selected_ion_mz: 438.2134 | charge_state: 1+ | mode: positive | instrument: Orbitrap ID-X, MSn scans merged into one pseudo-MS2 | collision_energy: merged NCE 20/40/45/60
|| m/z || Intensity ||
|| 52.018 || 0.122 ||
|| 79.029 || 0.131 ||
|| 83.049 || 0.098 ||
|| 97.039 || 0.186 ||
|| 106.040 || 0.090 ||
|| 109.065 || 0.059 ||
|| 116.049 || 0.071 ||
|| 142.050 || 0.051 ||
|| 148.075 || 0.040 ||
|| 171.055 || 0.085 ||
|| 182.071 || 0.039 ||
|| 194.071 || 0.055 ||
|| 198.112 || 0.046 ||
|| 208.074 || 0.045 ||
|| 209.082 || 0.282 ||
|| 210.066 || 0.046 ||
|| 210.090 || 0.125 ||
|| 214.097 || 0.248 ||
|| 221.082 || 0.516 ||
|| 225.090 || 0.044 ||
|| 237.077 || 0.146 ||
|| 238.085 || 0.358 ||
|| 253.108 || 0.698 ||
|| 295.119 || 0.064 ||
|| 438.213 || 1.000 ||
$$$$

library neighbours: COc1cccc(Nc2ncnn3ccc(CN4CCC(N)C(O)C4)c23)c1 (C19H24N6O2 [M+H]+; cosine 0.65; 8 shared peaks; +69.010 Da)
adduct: [M+H]+
neutral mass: 437.2063
formula: C23H27N5O4
fragments: 253.108 C14H13N4O+, 237.077 C13H9N4O+, 221.082 C13H9N4+, 210.090 C12H10N4+, 209.082 C12H9N4+, 97.039 C4H5N2O+, 79.029 C4H3N2+, 52.018 C3H2N+
smiles: COc1ccc(-c2nc3cnccn3c2NCCC(=O)N2CCC3(CC2)OCCO3)cc1
name: 1-{1,4-DIOXA-8-AZASPIRO[4.5]DECAN-8-YL}-3-{[2-(4-METHOXYPHENYL)IMIDAZO[1,2-A]PYRAZIN-3-YL]AMINO}PROPAN-1-ONE
